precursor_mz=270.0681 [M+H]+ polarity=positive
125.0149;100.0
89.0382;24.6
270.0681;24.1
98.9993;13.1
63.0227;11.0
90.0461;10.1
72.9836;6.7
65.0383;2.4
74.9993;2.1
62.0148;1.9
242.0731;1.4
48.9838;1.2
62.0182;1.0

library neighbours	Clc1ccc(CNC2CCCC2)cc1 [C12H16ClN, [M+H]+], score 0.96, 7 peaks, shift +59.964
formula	C16H12ClNO
precursor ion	C16H13ClNO+
fragments	125.0149 C7H6Cl+; 90.0461 C7H6+; 89.0382 C7H5+
diagnostic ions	125.0149 = chlorobenzyl
class	Organoheterocyclic compounds > Indoles and derivatives > N-alkylindoles
smiles	c12ccccc1c(C=O)cn2Cc1ccc(Cl)cc1
name	Oncrasin-1
instrument	Orbitrap ID-X, MSn scans merged into one pseudo-MS2
collision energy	stepped or merged NCE 20/30/40/60
